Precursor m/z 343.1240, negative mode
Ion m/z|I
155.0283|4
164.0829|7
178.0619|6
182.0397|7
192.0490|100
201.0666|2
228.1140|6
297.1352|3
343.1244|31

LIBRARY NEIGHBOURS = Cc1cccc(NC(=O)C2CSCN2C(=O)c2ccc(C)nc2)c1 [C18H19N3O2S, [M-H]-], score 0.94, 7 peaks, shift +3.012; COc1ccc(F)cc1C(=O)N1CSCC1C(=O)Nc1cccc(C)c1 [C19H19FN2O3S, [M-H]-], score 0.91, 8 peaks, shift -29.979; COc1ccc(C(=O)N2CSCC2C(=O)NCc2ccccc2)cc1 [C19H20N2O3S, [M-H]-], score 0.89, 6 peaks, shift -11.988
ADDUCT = [M-H]-
FORMULA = C17H20N4O2S
RDBE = 10
GROUPS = amide, thioether, benzene ring, pyrazole
NAME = 3-(1,3-dimethyl-1H-pyrazole-5-carbonyl)-N-(4-methylphenyl)-1,3-thiazolidine-4-carboxamide
SMILES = Cc1ccc(NC(=O)C2CSCN2C(=O)c2cc(C)nn2C)cc1
INSTRUMENT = Bruker timsTOF Pro 2
COLLISION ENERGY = 20 eV
CCS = 184.8
